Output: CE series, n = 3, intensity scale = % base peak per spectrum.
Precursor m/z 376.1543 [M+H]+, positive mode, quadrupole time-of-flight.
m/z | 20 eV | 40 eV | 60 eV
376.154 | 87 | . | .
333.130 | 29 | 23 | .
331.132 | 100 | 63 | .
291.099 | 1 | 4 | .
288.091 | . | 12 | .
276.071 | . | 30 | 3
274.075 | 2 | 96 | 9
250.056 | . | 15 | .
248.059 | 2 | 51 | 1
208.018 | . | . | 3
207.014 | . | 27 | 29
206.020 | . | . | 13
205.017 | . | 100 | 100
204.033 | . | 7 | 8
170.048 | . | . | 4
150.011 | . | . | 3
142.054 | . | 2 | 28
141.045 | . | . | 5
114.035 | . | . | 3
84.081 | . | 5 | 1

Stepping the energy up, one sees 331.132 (C17H20ClN4O+) lose its lead to 205.017 (C10H6ClN2O+).
- Identify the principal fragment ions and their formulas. 331.132 C17H20ClN4O+, 288.091 C15H15ClN3O+, 274.075 C14H13ClN3O+, 248.059 C12H11ClN3O+, 205.017 C10H6ClN2O+
- What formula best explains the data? C18H22ClN5O2
- Resolved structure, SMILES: CC(C)(C(N)=O)N1CCN(C(=O)c2ccn(-c3cccc(Cl)c3)n2)CC1
